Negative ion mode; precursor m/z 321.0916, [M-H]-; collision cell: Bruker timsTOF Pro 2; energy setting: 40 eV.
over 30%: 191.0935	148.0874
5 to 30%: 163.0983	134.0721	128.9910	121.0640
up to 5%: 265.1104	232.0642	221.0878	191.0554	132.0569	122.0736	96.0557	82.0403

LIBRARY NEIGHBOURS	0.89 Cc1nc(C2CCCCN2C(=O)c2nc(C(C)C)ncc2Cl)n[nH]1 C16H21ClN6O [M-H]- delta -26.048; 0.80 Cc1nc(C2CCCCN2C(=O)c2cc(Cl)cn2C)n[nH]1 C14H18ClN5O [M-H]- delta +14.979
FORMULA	C15H16ClFN4O
RDBE	9
SMILES	Cc1nc(C2CCCCN2C(=O)c2cccc(Cl)c2F)n[nH]1
